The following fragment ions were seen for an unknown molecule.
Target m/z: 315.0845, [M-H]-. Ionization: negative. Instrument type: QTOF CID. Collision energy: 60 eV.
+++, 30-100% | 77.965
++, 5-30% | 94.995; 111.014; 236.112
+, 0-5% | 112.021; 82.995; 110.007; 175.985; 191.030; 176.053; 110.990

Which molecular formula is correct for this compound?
C13H20N2O3S2
Structure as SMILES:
C1N(C(=O)c2sc(S(N)(=O)=O)cc2C)CCC1(C)CC
What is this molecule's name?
5-(3-ethyl-3-methylpyrrolidine-1-carbonyl)-4-methylthiophene-2-sulfonamide
